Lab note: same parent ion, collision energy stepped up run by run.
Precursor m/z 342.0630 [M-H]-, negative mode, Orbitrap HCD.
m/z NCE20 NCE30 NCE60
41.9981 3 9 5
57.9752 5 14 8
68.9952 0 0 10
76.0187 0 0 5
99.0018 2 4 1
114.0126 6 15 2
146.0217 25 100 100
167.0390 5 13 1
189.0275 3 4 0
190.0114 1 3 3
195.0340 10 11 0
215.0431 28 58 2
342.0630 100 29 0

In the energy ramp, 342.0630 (C13H11F3N5OS-) starts as the base peak and 146.0217 (C6H3F3N-) ends as it.
1. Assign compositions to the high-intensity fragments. 195.0340 C7H7N4OS-, 167.0390 C6H7N4S-, 146.0217 C6H3F3N-, 114.0126 C3H4N3S-, 68.9952 CF3-
2. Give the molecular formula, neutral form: C13H12F3N5OS
3. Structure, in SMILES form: Cc1nnc(N2CC(NC(=O)c3ccc(C(F)(F)F)nc3)C2)s1
